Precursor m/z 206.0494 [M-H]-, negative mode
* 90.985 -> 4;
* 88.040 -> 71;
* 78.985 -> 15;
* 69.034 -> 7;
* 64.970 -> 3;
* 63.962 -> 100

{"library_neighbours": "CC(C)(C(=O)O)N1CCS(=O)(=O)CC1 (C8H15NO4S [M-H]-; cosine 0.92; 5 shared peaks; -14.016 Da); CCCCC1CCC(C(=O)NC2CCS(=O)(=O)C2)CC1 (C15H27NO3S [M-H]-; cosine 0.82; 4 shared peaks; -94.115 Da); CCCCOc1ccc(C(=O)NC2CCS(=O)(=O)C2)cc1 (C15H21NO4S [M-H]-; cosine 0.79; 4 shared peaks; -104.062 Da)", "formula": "C7H13NO4S", "smiles": "CN(CC(=O)O)C1CCS(=O)(=O)C1", "instrument": "Orbitrap ID-X", "collision_energy": "NCE 60"}
